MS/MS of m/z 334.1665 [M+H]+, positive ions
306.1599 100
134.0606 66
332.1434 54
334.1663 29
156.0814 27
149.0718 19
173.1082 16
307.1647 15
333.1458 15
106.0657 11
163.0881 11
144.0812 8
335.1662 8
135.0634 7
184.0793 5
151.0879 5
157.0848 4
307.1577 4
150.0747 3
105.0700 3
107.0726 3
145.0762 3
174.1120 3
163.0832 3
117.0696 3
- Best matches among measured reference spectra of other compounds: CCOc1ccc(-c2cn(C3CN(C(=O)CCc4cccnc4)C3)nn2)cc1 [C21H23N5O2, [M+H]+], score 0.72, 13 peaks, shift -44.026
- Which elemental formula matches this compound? C19H19N5O
- Assign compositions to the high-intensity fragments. 173.1082 C11H13N2+, 163.0881 C9H11N2O+, 149.0718 C8H9N2O+, 134.0606 C8H8NO+, 106.0657 C7H8N+
- Structure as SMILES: O=C(CCc1cccnc1)N1CC(n2cc(-c3ccccc3)nn2)C1
- Compound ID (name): 1-[3-(4-phenyl-1H-1,2,3-triazol-1-yl)azetidin-1-yl]-3-(pyridin-3-yl)propan-1-one
- Instrument: Bruker timsTOF Pro 2
- Collision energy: 20 eV
- Collision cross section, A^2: 178.3
